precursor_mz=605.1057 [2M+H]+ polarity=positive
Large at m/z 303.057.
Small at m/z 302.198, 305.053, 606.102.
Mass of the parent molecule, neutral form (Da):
302.0492
Which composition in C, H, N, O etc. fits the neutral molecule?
C12H15ClN2O3S
MS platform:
Bruker timsTOF Pro 2
Collision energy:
20 eV
Collision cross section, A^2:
232.2
